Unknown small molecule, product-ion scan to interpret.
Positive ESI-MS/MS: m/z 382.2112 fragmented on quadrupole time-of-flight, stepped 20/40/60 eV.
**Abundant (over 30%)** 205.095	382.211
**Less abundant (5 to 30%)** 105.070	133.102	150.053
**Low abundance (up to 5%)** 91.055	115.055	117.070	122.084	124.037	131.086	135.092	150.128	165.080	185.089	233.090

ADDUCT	[M+H]+
NEUTRAL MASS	381.2028
PRECURSOR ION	C20H27F3N3O+
FORMULA	C20H26F3N3O
RDBE	8
GROUPS	amide, benzene ring, pyrazole, trifluoromethyl
SMILES	Cc1cc(C)cc(CCNC(=O)C(C)c2c(C)nn(CC(F)(F)F)c2C)c1
